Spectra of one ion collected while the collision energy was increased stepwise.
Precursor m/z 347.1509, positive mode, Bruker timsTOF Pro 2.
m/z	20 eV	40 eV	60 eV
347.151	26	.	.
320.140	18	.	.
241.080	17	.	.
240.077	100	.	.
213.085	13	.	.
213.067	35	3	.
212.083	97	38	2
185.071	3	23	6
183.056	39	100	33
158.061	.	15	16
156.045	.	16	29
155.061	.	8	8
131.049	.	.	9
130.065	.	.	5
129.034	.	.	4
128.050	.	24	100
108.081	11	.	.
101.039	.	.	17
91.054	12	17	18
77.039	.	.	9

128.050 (C9H6N+) becomes the base peak at high energy, while 240.077 (C13H10N3O2+) holds that role at low energy.
{"adduct": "[M+H]+", "fragments": "240.077 C13H10N3O2+; 212.083 C12H10N3O+; 185.071 C11H9N2O+; 183.056 C11H7N2O+; 128.050 C9H6N+; 108.081 C7H10N+; 91.054 C7H7+", "formula": "C20H18N4O2", "smiles": "O=C(CNC(=O)c1ccccc1-c1cncnc1)NCc1ccccc1"}
